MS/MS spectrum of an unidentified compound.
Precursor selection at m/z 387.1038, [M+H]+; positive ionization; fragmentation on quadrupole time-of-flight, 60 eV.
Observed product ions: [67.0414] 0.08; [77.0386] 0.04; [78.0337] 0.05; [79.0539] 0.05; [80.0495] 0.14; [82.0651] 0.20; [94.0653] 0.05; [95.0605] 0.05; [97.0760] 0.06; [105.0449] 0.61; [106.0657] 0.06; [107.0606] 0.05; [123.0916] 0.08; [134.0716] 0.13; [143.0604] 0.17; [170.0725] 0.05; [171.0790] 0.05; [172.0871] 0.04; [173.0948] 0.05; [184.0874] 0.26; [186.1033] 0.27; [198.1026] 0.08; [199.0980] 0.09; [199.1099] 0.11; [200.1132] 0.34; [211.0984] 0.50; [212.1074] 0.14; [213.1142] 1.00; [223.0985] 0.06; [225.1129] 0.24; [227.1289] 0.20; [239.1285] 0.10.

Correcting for [M+H]+, the parent compound comes out at 387.1038 - 1.0073 = 386.0965 Da.
Exam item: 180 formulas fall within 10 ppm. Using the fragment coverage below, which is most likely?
C18H19N4O2PS -0.3 ppm, 100%
C19H19ClN4OS -0.7 ppm, 100%
C16H22N2O5S2 -1.3 ppm, 100%
C16H14N6O6 -2.5 ppm, 100%
Coverage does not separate C19H19ClN4OS from C16H14N6O6; the formula is C19H19ClN4OS (-0.7 ppm, RDBE 12).
Can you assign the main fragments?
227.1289 C13H15N4+, loss of C6H5ClOS
225.1129 C13H13N4+, loss of C6H7ClOS
213.1142 C12H13N4+, loss of C7H7ClOS
211.0984 C12H11N4+, loss of C7H9ClOS
186.1033 C11H12N3+, loss of C8H8ClNOS
184.0874 C11H10N3+, loss of C8H10ClNOS
105.0449 C6H5N2+, loss of C13H15ClN2OS
Fragment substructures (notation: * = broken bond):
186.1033 *c1nc(-c2cccnc2)nc(C)c1C
184.0874 *c1nc(-c2cccnc2)nc(C)c1C
105.0449 *c1nc(*)c(C)c(C)n1
Solution: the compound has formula C19H19ClN4OS and SMILES Cc1nc(-c2cccnc2)nc(N2CCOC(c3ccc(Cl)s3)C2)c1C.
